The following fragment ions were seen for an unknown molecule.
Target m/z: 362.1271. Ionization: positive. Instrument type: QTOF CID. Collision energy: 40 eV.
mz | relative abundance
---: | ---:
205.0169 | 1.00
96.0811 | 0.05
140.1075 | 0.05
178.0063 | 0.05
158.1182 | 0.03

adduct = [M+H]+
formula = C18H20ClN3O3
smiles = O=C(O)CCC1CCCN(C(=O)c2c[nH]nc2-c2cccc(Cl)c2)C1
name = 3-{1-[3-(3-chlorophenyl)-1H-pyrazole-4-carbonyl]piperidin-3-yl}propanoic acid
